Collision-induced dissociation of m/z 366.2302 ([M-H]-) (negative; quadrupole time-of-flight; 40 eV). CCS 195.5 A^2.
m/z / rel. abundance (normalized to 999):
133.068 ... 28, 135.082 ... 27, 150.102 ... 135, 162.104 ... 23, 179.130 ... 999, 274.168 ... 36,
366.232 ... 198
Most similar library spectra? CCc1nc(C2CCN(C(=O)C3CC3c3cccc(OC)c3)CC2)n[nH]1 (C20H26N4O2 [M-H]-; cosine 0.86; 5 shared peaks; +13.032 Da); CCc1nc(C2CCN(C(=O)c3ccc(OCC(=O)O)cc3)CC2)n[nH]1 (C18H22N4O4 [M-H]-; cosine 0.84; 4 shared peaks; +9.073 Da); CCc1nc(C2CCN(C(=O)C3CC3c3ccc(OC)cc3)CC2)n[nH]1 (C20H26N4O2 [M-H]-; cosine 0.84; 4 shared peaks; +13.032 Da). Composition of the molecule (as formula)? C21H29N5O. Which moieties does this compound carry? amide; tertiary amine; benzene ring; piperidine; pyrrolidine. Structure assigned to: 1-(1-benzylpyrrolidine-2-carbonyl)-4-(5-ethyl-1H-1,2,4-triazol-3-yl)piperidine. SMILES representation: CCc1nc(C2CCN(C(=O)C3CCCN3Cc3ccccc3)CC2)n[nH]1.
